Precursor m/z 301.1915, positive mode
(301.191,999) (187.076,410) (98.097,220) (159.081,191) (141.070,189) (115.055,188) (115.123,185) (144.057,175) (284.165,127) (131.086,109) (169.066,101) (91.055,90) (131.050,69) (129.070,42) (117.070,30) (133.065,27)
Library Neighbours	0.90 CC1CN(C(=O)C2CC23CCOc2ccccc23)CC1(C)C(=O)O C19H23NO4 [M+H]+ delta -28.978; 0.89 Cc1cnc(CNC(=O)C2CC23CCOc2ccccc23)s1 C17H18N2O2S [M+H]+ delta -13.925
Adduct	[M+H]+
Formula	C18H24N2O2
Smiles	NCC1CCCN(C(=O)C2CC23CCOc2ccccc23)C1
Instrument	Bruker timsTOF Pro 2
Collision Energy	20/40/60 eV combined
Ccs	163.3
